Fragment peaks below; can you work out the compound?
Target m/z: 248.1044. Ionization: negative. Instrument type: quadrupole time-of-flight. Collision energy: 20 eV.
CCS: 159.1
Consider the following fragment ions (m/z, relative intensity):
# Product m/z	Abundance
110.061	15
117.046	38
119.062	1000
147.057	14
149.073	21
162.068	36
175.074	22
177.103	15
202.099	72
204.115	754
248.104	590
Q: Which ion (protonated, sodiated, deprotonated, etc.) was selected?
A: [M-H]-
Q: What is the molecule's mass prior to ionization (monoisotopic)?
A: 249.1113
Q: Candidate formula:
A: C12H15N3O3
Q: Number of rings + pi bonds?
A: 7
Q: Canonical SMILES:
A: CCC(NC(=O)c1cncnc1C1CC1)C(=O)O
